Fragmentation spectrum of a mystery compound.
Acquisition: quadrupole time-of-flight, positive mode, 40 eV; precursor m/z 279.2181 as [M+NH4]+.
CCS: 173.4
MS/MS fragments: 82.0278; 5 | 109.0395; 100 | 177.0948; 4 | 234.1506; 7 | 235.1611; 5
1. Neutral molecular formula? C15H23N3O
2. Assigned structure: C1(CNC2CCN(C(=O)c3cc[nH]c3C)CC2)CC1
3. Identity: N-(cyclopropylmethyl)-1-(2-methyl-1H-pyrrole-3-carbonyl)piperidin-4-amine
